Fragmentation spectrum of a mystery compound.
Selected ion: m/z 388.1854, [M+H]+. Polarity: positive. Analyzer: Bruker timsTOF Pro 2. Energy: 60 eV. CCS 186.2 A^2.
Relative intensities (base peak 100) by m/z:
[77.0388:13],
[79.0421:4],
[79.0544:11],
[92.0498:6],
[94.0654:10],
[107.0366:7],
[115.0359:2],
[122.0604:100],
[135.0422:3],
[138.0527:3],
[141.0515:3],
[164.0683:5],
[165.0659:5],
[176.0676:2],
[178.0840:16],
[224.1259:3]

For [M+H]+ the neutral molecule weighs 388.1854 - 1.0073 = 387.1781.
Mass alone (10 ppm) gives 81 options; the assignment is C18H24F3N3O3, error +3.0 ppm, RDBE 7.
Assign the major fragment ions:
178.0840 C8H11F3N+, loss of C10H14N2O3
122.0604 C7H8NO+, loss of C11H17F3N2O2
94.0654 C6H8N+, loss of C12H17F3N2O3
79.0544 C6H7+, loss of C12H18F3N3O3
77.0388 C6H5+, loss of C12H20F3N3O3
Pretty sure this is N-[(6-methoxypyridin-2-yl)methyl]-5-(trifluoromethyl)-9-oxa-2-azaspiro[5.5]undecane-2-carboxamide, C18H24F3N3O3, SMILES COc1cccc(CNC(=O)N2CCC(C(F)(F)F)C3(CCOCC3)C2)n1.
